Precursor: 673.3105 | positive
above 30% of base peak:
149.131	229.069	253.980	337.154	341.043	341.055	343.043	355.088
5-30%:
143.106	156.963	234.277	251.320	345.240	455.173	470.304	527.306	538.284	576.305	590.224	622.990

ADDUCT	[2M+H]+
NEUTRAL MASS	336.1508
FORMULA	C17H24N2O3S
PRECURSOR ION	C34H49N4O6S2+
RDBE	7
SMILES	CC(=O)NCc1ccc(S(=O)(=O)N2CC3(CCCCC3)C2)cc1
NAME	N-[(4-{2-azaspiro[3.5]nonane-2-sulfonyl}phenyl)methyl]acetamide
INSTRUMENT	Bruker timsTOF Pro 2
COLLISION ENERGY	stepped 20/40/60 eV
CCS	248.5
